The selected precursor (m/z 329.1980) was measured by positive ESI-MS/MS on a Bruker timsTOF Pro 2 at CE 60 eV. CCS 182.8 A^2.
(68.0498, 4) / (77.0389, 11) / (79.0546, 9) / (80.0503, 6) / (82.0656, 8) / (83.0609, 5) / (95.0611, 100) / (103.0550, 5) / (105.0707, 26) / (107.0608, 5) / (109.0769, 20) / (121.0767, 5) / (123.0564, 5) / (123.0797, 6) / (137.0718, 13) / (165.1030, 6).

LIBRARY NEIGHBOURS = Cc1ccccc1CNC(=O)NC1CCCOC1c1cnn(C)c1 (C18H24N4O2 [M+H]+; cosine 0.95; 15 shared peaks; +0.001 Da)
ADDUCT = [M+H]+
FORMULA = C18H24N4O2
FRAGMENTS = 165.1030 C9H13N2O+; 137.0718 C7H9N2O+; 109.0769 C6H9N2+; 105.0707 C8H9+; 95.0611 C5H7N2+; 82.0656 C5H8N+; 79.0546 C6H7+; 77.0389 C6H5+
DIAGNOSTIC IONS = 77.0389 = phenyl
SMILES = Cc1cccc(CNC(=O)NC2CCCOC2c2cnn(C)c2)c1
